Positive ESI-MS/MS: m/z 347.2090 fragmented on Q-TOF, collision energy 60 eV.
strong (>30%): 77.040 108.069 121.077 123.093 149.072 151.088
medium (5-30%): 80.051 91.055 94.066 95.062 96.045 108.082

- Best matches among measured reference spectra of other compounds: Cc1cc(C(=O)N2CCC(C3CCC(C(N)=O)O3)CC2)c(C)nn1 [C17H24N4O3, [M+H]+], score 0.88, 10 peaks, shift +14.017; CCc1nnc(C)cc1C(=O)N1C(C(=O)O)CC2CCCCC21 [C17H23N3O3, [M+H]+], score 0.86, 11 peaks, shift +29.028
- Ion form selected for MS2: [M+H]+
- Possible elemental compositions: C18H26N4O3 (+3.6 ppm), C16H23FN8 (-3.6 ppm), C16H28F2N4S (+4.2 ppm), C18H34O2S2 (+4.9 ppm), C17H30O7 (+7.4 ppm); 27 CHNOPSFCl formulas within 10 ppm
- Predicted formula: C18H26N4O3
- Which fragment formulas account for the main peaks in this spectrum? 151.088 C8H11N2O+, 149.072 C8H9N2O+, 123.093 C7H11N2+, 108.069 C6H8N2+, 77.040 C6H5+
- Identify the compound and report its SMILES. CCc1nnc(C)cc1C(=O)N1CCC(C2CCC(C(N)=O)O2)CC1
- Compound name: (2R,5S)-5-[1-(3-ethyl-6-methylpyridazine-4-carbonyl)piperidin-4-yl]oxolane-2-carboxamide
